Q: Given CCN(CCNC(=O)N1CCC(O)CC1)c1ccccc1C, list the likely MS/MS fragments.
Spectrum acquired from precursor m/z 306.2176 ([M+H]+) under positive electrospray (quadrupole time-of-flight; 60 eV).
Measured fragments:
82.0292	6
82.0657	8
84.0813	47
99.0557	77
110.0604	9
118.0653	7
120.0812	52
125.0714	27
128.0709	7
134.0969	7
153.1025	25
171.1130	100
Collision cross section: 176.0
